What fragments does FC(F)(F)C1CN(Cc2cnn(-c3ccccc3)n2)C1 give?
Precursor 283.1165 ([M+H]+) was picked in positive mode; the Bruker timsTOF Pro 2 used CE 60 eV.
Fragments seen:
| m/z | rel. int. | ion |
|---|---|---|
| 77.0396 | 69 | C6H5+ |
| 91.0427 | 13 |  |
| 102.0471 | 7 |  |
| 103.0551 | 100 |  |
| 158.0722 | 3 | C9H8N3+ |
